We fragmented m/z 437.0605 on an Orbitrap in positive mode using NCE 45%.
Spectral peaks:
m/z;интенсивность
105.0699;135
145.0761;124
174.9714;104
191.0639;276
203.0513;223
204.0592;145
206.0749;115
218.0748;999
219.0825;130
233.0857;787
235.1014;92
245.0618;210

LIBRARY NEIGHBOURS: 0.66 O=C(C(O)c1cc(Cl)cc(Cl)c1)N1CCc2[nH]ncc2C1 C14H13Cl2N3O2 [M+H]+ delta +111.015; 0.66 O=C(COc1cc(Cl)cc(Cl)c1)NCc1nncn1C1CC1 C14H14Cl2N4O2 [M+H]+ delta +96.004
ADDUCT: [M+H]+
FORMULA: C19H18Cl2N4O2S
FRAGMENTS: 219.0825 C11H13N3S+; 218.0748 C11H12N3S+; 206.0749 C10H12N3S+; 204.0592 C10H10N3S+; 174.9714 C7H5Cl2O+
SMILES: CSc1nnc(CNC(=O)COc2ccc(Cl)cc2Cl)n1-c1cccc(C)c1
